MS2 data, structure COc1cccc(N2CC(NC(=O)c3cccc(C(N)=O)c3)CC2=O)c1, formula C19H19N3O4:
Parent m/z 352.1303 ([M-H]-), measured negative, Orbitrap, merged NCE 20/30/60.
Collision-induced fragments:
41.998,45 120.045,2 145.040,3 163.051,100 188.071,10 352.130,42
